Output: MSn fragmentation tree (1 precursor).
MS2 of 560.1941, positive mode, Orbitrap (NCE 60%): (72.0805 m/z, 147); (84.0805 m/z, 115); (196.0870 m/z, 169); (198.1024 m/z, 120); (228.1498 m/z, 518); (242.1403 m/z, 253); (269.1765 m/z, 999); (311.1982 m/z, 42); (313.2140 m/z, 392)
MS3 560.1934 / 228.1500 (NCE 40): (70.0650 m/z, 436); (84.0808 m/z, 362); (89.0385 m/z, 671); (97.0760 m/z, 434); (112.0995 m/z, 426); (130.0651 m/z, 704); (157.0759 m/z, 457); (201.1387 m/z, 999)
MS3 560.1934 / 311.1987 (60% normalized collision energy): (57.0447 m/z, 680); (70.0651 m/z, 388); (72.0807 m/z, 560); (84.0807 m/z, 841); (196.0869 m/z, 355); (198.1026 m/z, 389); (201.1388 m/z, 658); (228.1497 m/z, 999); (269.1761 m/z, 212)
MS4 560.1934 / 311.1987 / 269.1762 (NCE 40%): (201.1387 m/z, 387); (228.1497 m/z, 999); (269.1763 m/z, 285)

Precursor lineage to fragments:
C26H32Cl2N7O3+, minus C9H9Cl2NO3 gives C17H23N6+, minus CH2N2 gives C16H21N4+
1. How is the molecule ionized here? [M+H]+
2. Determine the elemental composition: C26H31Cl2N7O3
3. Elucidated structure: CCN1CCN(c2ccc(Nc3cc(N(C)C(=O)Nc4c(Cl)c(OC)cc(OC)c4Cl)ncn3)cc2)CC1
4. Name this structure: Infigratinib
